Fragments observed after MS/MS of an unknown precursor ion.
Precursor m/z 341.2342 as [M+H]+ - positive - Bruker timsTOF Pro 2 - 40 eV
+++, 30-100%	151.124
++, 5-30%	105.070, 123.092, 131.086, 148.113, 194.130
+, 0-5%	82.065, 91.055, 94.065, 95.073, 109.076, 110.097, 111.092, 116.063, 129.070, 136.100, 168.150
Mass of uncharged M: 340.2263
Looking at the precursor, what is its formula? C20H29N4O+
Base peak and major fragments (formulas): 194.130 C10H16N3O+; 151.124 C9H15N2+; 148.113 C10H14N+; 131.086 C10H11+; 123.092 C7H11N2+
Which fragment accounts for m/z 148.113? C10H14N+
Lost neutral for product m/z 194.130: C10H13N
Any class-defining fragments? 91.055 = benzyl/tropylium
Deduce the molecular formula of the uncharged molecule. C20H28N4O
How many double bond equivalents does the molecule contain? 9
Tentative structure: c1(C)c(CC(C)NC(=O)NC2CC2c2ccccc2C)c(C)nn1C
Compound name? 3-[2-(2-methylphenyl)cyclopropyl]-1-[1-(1,3,5-trimethyl-1H-pyrazol-4-yl)propan-2-yl]urea
